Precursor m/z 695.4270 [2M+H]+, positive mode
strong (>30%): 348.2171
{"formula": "C20H29NO4", "fragments": "348.2171 C20H30NO4+", "instrument": "Bruker timsTOF Pro 2", "collision_energy": "20 eV", "ccs": "280.3"}
